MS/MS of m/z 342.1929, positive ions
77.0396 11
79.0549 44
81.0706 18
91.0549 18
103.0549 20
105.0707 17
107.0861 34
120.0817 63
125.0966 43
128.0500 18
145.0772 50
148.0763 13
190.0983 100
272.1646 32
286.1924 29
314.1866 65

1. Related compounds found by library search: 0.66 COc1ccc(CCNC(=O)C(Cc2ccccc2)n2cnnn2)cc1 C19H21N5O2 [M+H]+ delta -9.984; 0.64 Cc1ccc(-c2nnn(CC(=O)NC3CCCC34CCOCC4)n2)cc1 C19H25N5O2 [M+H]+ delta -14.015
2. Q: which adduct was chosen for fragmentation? [M+H]+
3. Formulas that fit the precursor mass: C18H23N5O2 (+1.3 ppm), C16H28N3O3P (-3.5 ppm), C15H29F2NO3S (+5.9 ppm), C15H33ClNO3P (-8.9 ppm); 32 CHNOPSFCl formulas within 10 ppm
4. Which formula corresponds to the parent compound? C18H23N5O2
5. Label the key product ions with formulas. 125.0966 C8H13O+, 120.0817 C8H10N+, 79.0549 C6H7+
6. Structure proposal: O=C(NC1CCCC2OCCC12)C(Cc1ccccc1)n1cnnn1
7. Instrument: Bruker timsTOF Pro 2
8. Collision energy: 20/40/60 eV combined
9. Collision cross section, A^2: 184.4
